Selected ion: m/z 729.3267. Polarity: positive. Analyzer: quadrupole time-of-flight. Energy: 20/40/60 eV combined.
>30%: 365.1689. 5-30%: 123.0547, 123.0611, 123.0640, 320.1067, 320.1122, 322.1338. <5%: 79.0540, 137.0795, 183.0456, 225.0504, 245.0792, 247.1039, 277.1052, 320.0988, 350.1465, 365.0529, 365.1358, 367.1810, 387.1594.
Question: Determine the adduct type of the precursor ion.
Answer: [2M+H]+
Question: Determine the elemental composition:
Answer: C19H22F2N2O3
Question: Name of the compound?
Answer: N-({3-[(dimethylamino)methyl]-4-fluorophenyl}methyl)-6-fluoro-2,3-dimethoxybenzamide
Question: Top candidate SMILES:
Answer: COc1ccc(F)c(C(=O)NCc2ccc(F)c(CN(C)C)c2)c1OC
